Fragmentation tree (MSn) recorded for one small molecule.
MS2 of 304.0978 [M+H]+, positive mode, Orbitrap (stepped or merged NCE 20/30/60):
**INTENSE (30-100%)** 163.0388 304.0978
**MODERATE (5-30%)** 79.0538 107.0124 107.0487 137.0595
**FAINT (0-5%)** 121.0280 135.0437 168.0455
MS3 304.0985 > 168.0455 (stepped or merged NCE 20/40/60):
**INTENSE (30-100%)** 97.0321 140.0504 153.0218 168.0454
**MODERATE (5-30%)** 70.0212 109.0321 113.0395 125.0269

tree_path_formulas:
C16H15FNO4+ -(C8H8O2)-> C8H7FNO2+
What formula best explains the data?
C16H14FNO4
What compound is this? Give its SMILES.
COc1cc(NC(=O)c2cccc3c2OCCO3)ccc1F
